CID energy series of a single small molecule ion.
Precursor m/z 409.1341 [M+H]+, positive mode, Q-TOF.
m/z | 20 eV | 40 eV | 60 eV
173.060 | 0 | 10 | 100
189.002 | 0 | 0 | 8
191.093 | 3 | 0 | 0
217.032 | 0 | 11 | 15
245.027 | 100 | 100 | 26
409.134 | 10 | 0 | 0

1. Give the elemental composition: C21H20N4O3S
2. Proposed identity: 2-{4-[5-(2,3-dihydro-1,4-benzodioxin-6-yl)thiophene-2-carbonyl]piperazin-1-yl}pyrimidine
3. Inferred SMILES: O=C(c1ccc(-c2ccc3c(c2)OCCO3)s1)N1CCN(c2ncccn2)CC1
